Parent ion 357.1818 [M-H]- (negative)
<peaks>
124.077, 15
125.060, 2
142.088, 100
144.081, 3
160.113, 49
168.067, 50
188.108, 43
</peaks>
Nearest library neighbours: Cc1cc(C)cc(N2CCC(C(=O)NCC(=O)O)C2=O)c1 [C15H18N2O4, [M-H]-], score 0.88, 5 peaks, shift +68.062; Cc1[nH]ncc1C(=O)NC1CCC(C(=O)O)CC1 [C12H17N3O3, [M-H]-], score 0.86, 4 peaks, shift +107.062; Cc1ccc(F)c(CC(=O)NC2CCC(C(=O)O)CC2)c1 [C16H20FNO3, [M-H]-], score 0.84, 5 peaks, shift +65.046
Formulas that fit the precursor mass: C20H26N2O4 (-0.5 ppm), C11H28FN6O4P (-0.8 ppm), C18H23FN6O (-7.4 ppm), C12H27FN4O7 (+7.5 ppm), C15H32ClFN2O2S (+9.4 ppm); 55 CHNOPSFCl formulas within 10 ppm
What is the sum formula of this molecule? C20H26N2O4
Q: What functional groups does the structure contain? carboxylic acid; amide; lactam; benzene ring
Can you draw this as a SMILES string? c1c(N2CCC(C(=O)NC3CCC(C(=O)O)CC3)C2=O)ccc(C)c1C
Instrument: Bruker timsTOF Pro 2
CE: 40 eV
Collision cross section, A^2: 190.3
